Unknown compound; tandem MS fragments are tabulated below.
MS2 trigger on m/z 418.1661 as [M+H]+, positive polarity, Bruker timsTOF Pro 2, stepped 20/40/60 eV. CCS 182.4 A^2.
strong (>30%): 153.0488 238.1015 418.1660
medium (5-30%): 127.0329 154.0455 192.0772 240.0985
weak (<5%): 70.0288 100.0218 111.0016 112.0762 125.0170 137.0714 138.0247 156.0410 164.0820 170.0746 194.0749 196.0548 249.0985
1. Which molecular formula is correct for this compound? C18H23N7O3S
2. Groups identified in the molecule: amide, piperazine, imidazole, thiazole, pyrimidine
3. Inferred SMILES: Cn1c(=O)c2c(ncn2CCCC(=O)N2CCN(c3nccs3)CC2)n(C)c1=O
